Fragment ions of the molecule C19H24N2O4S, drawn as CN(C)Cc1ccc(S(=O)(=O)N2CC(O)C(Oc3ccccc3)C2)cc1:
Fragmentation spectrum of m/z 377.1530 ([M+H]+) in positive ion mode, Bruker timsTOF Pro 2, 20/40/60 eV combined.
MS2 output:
**major (over 30%)** 377.1535 [C19H25N2O4S+]	268.1338	174.0917	158.0968
**moderate (5 to 30%)** 238.0537 [C11H12NO3S+]	156.0812	130.0658 [C9H8N+]	118.0654 [C8H8N+]
**minor (up to 5%)** 247.0432	131.0856 [C10H11+]	91.0545 [C7H7+]	90.0470 [C7H6+]
Collision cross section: 183.1
